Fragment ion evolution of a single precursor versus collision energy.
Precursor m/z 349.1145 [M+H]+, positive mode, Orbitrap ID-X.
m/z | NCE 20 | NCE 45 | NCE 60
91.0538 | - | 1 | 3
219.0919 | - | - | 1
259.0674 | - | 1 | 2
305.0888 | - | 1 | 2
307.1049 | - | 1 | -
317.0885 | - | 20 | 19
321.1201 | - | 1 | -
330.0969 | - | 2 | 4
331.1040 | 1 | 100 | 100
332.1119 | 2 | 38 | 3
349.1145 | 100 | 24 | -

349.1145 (C21H15F2N2O+) is most intense at low collision energy but is overtaken by 331.1040 (C21H13F2N2+) at high collision energy.
Write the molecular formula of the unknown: C21H14F2N2O
Inferred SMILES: Cc1ccccc1-c1c2nccc(-c3ccc(F)cc3F)c2cc[n+]1[O-]
Chemical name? p38 MAPK-IN-1
